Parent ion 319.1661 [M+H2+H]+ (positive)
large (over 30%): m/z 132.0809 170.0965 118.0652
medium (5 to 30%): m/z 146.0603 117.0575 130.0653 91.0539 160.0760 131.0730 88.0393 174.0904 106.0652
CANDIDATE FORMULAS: C8H22FN6O4P (+2.4 ppm), C17H20N2O4 (+2.7 ppm), C14H24ClF3O2 (+4.7 ppm), C13H24F3O3P (+5.2 ppm), C12H18F2N6O2 (-8.7 ppm); 46 CHNOPSFCl formulas within 10 ppm
FORMULA: C17H20N2O4
FRAGMENTS: 170.0965 C12H12N+, 160.0760 C10H10NO+, 146.0603 C9H8NO+, 132.0809 C9H10N+, 130.0653 C9H8N+, 118.0652 C8H8N+, 117.0575 C8H7N+, 91.0539 C7H7+
RDBE: 9
SMILES: COC(=O)C1CCCN1C(=O)c1ccc2c(c1)CCN2C(C)=O
NAME: methyl 1-(1-acetyl-2,3-dihydro-1H-indole-5-carbonyl)pyrrolidine-2-carboxylate
INSTRUMENT: Bruker timsTOF Pro 2
COLLISION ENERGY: 60 eV
CCS: 173.2
